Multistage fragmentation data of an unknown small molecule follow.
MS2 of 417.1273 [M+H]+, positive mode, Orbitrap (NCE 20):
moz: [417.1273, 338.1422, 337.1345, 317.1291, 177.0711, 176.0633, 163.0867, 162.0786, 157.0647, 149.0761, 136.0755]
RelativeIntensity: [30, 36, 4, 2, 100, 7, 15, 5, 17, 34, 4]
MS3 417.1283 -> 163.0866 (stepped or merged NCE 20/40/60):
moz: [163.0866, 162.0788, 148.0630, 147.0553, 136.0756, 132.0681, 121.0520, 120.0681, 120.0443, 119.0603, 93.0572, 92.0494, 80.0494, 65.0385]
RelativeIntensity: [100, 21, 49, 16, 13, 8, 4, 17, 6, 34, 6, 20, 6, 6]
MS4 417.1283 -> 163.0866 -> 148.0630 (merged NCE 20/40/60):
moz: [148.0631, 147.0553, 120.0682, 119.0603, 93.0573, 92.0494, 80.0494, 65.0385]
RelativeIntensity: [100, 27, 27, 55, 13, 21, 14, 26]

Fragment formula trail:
C21H22FN2O4S+ -(C12H11FO3S)-> C9H11N2O+ -(CH3)-> C8H8N2O+
Question: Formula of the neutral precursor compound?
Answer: C21H21FN2O4S
Question: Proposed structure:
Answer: COc1cc(Cc2noc(C3(Cc4ccccc4F)CC3)n2)ccc1S(C)(=O)=O
